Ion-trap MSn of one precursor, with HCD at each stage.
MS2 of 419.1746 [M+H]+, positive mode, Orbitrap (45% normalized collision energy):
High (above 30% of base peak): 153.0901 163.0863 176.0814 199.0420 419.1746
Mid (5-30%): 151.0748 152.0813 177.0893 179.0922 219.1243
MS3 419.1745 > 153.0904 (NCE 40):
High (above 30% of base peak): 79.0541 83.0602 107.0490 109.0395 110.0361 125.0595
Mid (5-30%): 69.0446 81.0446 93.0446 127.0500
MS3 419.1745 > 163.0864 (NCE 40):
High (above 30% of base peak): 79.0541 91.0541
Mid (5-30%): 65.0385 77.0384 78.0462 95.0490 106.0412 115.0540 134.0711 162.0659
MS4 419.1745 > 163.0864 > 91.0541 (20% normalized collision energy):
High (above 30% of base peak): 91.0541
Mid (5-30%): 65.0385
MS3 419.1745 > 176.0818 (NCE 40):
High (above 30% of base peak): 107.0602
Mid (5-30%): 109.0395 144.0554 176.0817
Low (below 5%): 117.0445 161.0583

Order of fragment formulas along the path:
C20H27N4O4S+ -(C11H16N2O3S)-> C9H11N2O+ -(C2H4N2O)-> C7H7+
C20H27N4O4S+ -(C11H17NO3S)-> C9H10N3O+
{"formula": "C20H26N4O4S", "name": "2-[5-(4-ethoxy-3-methylbenzenesulfonyl)-octahydropyrrolo[3,4-c]pyrrol-2-yl]-4-methoxypyrimidine", "smiles": "CCOc1ccc(S(=O)(=O)N2CC3CN(c4nccc(OC)n4)CC3C2)cc1C"}
